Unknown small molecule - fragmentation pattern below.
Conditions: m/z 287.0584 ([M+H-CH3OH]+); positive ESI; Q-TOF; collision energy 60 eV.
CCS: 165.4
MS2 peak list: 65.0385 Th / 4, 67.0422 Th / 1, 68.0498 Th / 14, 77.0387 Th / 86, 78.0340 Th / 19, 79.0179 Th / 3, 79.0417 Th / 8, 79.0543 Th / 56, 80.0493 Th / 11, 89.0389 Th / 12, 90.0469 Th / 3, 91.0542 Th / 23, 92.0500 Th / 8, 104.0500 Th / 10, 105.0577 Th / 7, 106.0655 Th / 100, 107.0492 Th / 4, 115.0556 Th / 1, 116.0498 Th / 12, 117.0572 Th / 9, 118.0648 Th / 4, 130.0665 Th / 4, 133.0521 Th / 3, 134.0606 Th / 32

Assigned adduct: [M+H-CH3OH]+. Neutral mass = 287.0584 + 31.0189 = 318.0773 Da.
Accurate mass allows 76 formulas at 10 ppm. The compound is C16H15ClN2O3 (+0.7 ppm, 10 rings plus double bonds).
Fragment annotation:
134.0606 C8H8NO+, loss of C7H4ClNO
106.0655 C7H8N+, loss of C8H4ClNO2
91.0542 C7H7+, loss of C8H5ClN2O2; benzyl/tropylium
79.0543 C6H7+, loss of C9H5ClN2O2
77.0387 C6H5+, loss of C9H7ClN2O2; phenyl
Suggested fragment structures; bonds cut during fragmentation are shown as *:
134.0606 *Cc1cccc(C(N)=O)c1
106.0655 *NCc1cccc(*)c1
91.0542 *Cc1cccc(*)c1
79.0543 *c1cccc(*)c1
Note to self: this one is C(Nc1ccc(C(=O)OC)c(Cl)c1)c1cccc(C(N)=O)c1, C16H15ClN2O3.
